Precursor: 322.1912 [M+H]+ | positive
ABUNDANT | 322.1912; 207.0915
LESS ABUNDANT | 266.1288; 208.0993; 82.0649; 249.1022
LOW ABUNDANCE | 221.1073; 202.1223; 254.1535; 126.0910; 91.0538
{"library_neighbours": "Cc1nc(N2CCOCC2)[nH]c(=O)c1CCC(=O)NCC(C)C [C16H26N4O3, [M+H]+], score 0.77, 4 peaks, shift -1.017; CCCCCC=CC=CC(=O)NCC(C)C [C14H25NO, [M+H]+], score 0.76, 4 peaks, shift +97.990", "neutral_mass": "321.1841", "formula": "C20H23N3O", "fragments": "266.1288 C16H16N3O+, 249.1022 C16H13N2O+, 208.0993 C14H12N2+, 207.0915 C14H11N2+, 82.0649 C5H8N+", "rdbe": "11", "groups": "amide; benzene ring; imidazole", "smiles": "CC(C)(C)NC(=O)CCc1ccc2nc(-c3ccccc3)[nH]c2c1", "instrument": "Orbitrap ID-X", "collision_energy": "NCE 20/45/60 merged"}
